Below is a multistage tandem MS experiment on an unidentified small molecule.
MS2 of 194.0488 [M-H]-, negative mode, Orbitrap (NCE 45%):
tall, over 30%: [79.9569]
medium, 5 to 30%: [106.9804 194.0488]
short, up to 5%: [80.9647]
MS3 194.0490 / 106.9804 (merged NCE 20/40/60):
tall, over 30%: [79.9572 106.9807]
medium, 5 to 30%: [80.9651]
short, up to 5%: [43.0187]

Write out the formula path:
C6H12NO4S-, minus C4H9NO gives C2H3O3S-
- Give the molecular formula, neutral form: C6H13NO4S
- Any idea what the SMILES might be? N1(CCS(=O)(=O)O)CCOCC1
- Identify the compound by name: MES
